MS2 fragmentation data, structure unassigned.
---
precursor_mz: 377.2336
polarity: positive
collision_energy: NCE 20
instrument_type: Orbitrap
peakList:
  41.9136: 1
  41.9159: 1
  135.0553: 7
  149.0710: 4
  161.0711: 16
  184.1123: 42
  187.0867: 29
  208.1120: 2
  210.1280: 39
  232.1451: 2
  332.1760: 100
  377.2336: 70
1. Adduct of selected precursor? [M+H]+
2. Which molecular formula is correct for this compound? C23H28N4O
3. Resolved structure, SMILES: c1ccc(CC)c2[nH]cc(C3CCN(c4ncccc4C(=O)N(C)C)CC3)c12
